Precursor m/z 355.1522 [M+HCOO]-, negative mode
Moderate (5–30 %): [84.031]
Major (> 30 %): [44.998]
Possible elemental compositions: C16H18N6O (-0.7 ppm), C16H26N2S2 (+0.8 ppm), C15H28ClFOS (+2.1 ppm), C14H28FO2PS (+2.7 ppm); 16 CHNOPSFCl formulas within 5 ppm
Top-ranked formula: C16H18N6O
Which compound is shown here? N~1~-{4-[(3-methylbenzyl)oxy]benzyl}-1H-tetrazole-1,5-diamine
Proposed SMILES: Cc1cccc(COc2ccc(CNn3nnnc3N)cc2)c1
Which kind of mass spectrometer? Orbitrap ID-X
Collision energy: NCE 20%
